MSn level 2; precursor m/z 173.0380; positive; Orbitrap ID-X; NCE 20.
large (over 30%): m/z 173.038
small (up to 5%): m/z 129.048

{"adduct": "[M+H]+", "formula": "C6H8N2O2S", "fragments": "129.048 C5H9N2S+", "groups": "carboxylic acid; thiazole", "smiles": "O=C(O)c1sc(N)nc1CC"}
